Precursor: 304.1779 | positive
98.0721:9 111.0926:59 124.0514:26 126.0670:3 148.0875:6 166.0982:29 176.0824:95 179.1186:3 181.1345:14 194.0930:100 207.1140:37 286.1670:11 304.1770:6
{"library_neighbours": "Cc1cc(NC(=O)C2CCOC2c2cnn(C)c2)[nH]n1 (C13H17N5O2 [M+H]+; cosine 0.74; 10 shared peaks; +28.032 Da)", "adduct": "[M+H]+", "formula": "C15H21N5O2", "precursor_ion": "C15H22N5O2+", "rdbe": "8", "groups": "amide; pyrazole", "smiles": "Cc1cc(NC(=O)C2CCOC2c2c(C)nn(C)c2C)[nH]n1", "instrument": "Bruker timsTOF Pro 2", "collision_energy": "20 eV"}
